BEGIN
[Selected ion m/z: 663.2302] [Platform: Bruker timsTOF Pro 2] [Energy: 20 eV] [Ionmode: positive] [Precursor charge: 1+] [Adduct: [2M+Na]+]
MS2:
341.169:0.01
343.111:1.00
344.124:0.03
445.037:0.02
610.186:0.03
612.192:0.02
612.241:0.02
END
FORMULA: C16H20N2O3S
